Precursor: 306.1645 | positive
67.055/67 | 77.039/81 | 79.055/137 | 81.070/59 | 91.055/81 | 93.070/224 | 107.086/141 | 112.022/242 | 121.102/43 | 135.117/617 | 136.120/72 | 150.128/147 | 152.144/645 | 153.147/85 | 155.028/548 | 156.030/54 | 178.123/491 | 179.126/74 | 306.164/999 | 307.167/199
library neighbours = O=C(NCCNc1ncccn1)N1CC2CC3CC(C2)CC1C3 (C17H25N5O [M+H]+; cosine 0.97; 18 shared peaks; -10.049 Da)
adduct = [M+H]+
candidate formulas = C21H20FN (-2.5 ppm), C16H23N3OS (+3.4 ppm), C13H21F2N3O3 (+7.0 ppm), C8H22ClF2N7O (+9.8 ppm); 23 CHNOPSFCl formulas within 10 ppm
formula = C16H23N3OS
smiles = O=C(NCCc1nccs1)N1CC2CC3CC(C2)CC1C3
instrument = Bruker timsTOF Pro 2
collision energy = stepped 20/40/60 eV
ccs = 174.9
